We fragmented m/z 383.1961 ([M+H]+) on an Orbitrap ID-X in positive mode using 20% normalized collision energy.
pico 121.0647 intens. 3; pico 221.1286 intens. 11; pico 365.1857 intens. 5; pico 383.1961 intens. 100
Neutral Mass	382.1893
Formula	C22H26N2O4
Diagnostic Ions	121.0647 = methoxybenzyl
Groups	amide, lactam, methoxy, benzene ring
Smiles	C(=O)(CCc1ccc(OC)cc1)Nc1ccc(OC)c(N2CCCCC2=O)c1
